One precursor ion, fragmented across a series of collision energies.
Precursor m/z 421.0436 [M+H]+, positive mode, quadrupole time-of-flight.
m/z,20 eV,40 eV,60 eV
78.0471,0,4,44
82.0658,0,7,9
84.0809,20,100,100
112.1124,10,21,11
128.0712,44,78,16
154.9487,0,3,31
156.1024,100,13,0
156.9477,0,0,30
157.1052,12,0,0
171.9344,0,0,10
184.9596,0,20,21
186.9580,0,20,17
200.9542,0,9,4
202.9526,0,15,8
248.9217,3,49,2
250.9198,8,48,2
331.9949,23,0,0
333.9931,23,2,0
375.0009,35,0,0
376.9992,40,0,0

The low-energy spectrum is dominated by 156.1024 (C8H14NO2+), the high-energy spectrum by 84.0809 (C5H10N+).
FRAGMENTS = 375.0009 C13H16BrN2O4S+, 331.9949 C12H15BrNO3S+, 248.9217 C7H6BrO3S+, 184.9596 C7H6BrO+, 156.1024 C8H14NO2+, 154.9487 C6H4Br+, 128.0712 C6H10NO2+, 112.1124 C7H14N+
FORMULA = C15H21BrN2O5S
SMILES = CCOC(=O)N1CCC(NS(=O)(=O)c2ccc(OC)c(Br)c2)CC1
